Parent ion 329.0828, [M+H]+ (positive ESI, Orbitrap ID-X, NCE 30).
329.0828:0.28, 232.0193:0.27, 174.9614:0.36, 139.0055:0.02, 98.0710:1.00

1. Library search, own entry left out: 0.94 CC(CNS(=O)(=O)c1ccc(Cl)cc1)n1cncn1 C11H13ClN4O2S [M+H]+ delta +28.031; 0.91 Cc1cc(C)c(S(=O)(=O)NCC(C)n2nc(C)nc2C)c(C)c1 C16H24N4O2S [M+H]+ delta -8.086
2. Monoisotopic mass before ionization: 328.0761
3. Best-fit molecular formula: C13H17ClN4O2S
4. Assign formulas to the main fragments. 232.0193 C9H11ClNO2S+, 174.9614 C6H4ClO2S+, 98.0710 C4H8N3+
5. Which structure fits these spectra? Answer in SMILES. Cc1nc(C)n(C(C)CNS(=O)(=O)c2ccc(Cl)cc2)n1
